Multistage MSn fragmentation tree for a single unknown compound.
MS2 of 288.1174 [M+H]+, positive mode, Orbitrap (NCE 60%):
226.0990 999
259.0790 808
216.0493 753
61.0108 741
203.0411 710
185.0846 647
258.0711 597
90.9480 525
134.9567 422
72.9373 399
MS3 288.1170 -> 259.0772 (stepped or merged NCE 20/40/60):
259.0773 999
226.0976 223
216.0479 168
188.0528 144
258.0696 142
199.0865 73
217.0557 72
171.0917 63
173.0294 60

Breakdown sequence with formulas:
C15H18N3OS+ -(C2H5)-> C13H13N3OS+
Which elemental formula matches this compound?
C15H17N3OS
Propose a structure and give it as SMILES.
C1(=O)Cc2cc(-c3nc(NCC)sc3C)ccc2N1C
